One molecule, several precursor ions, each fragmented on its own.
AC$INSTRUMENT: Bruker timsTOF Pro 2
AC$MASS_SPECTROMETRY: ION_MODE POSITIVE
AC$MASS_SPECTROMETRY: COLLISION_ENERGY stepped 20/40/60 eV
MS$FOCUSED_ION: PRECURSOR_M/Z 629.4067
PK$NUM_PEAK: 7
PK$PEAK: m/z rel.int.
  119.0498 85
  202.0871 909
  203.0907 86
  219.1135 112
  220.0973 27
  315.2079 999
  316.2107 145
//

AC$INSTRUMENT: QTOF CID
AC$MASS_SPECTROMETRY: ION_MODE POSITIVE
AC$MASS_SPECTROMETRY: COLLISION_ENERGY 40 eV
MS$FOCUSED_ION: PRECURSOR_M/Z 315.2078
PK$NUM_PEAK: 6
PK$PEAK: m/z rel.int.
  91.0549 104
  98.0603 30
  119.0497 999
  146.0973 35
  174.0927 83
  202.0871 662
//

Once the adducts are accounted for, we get 314.1997 from 629.4067 as [2M+H]+, 314.2005 from 315.2078 as [M+H]+.
Elemental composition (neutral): C19H26N2O2. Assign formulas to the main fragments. from the [M+H]+ precursor, 202.0871 C12H12NO2+; 174.0927 C11H12NO+; 146.0973 C10H12N+; 119.0497 C8H7O+; 91.0549 C7H7+. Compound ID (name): 3-[(2-oxopyrrolidin-1-yl)methyl]-N-[(1-propylcyclopropyl)methyl]benzamide. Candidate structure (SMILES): CCCC1(CNC(=O)c2cccc(CN3CCCC3=O)c2)CC1.
